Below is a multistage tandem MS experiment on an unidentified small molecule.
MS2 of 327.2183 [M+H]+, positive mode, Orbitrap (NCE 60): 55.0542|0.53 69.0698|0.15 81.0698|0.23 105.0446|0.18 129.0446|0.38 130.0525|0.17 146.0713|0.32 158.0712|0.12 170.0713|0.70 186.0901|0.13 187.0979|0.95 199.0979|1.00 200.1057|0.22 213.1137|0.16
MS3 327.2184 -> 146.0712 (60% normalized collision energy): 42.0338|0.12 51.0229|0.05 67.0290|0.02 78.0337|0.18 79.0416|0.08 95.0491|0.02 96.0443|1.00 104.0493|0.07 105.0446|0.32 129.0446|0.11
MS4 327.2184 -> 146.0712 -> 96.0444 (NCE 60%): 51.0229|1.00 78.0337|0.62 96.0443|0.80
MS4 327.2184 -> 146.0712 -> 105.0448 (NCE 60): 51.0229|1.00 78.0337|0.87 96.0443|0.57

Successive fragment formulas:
C19H27N4O+ -(C11H19NO)-> C8H8N3+ -(C2H3N)-> C6H5N2+
Q: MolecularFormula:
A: C19H26N4O
Q: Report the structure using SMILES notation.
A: Cc1nc(NCCC2CC(C)OC(C)C2)cc(-c2ccccn2)n1
